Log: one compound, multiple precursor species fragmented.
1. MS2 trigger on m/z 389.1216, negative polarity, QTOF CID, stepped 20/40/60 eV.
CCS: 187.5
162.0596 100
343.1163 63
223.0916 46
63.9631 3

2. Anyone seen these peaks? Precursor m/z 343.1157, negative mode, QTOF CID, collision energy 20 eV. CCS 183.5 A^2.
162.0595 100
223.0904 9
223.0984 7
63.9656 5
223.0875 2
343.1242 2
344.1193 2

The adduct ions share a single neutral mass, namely 344.1234 from 389.1216 as [M+HCOO]-, 344.1230 from 343.1157 as [M-H]-.
1. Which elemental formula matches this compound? C15H24N2O3S2
2. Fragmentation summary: from the [M+HCOO]- precursor, 343.1163 C15H23N2O3S2-; 223.0916 C11H15N2OS-; 162.0596 C6H12NO2S-; 63.9631 O2S-
3. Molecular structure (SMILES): Cc1ccc(CC(C)NC(=O)N2CCS(=O)(=O)C(C)C2C)s1
